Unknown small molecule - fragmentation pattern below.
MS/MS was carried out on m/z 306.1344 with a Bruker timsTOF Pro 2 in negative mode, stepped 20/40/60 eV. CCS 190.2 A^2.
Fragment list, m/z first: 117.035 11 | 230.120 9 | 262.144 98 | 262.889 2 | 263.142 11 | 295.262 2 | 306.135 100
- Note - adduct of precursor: [M-H]-
- Can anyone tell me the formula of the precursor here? C16H20NO5-
- Identify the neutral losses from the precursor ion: CO2 (carbon dioxide) to 262.144
- Which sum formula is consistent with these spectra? C16H21NO5
- Unsaturation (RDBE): 7
- Write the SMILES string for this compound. COCC1CC(OC)CN1C(=O)Cc1ccc(C(=O)O)cc1
- So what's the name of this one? 4-{2-[(2S,4S)-4-methoxy-2-(methoxymethyl)pyrrolidin-1-yl]-2-oxoethyl}benzoic acid
